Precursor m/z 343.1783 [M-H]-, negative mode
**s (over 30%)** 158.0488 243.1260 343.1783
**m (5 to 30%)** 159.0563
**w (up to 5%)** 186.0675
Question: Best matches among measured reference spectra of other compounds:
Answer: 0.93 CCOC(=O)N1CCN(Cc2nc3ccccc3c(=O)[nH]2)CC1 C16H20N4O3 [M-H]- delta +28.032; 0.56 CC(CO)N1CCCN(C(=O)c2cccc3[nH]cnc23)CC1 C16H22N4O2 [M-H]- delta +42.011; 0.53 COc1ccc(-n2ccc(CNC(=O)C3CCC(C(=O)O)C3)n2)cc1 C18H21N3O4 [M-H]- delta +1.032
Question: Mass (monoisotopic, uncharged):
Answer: 344.1848
Question: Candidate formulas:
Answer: C15H25FN4O4 (-1.2 ppm), C18H24N4O3 (+2.1 ppm), C11H21FN10O2 (+6.6 ppm); 43 CHNOPSFCl formulas within 10 ppm
Question: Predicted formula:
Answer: C18H24N4O3
Question: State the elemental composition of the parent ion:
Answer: C18H23N4O3-
Question: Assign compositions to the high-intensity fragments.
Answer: 243.1260 C13H15N4O-; 159.0563 C9H7N2O-; 158.0488 C9H6N2O-
Question: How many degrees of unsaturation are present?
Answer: 9
Question: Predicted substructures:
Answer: tertiary amine, carbamate, benzene ring, piperazine, pyrimidine
Question: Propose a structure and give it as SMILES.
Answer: CC(C)(C)OC(=O)N1CCN(Cc2nc3ccccc3c(=O)[nH]2)CC1
Question: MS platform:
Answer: Bruker timsTOF Pro 2
Question: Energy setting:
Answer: 20/40/60 eV combined
Question: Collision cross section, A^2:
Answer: 191.9
